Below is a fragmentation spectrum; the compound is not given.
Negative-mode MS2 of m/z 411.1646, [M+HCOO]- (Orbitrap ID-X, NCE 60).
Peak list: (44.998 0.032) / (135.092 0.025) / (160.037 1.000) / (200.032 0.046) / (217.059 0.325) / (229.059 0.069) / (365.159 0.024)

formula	C18H21F3N4O
groups	amide; tertiary amine; benzene ring; piperidine; pyrazole; trifluoromethyl
smiles	Cn1nccc1C1CCCN(CC(=O)Nc2cccc(C(F)(F)F)c2)C1
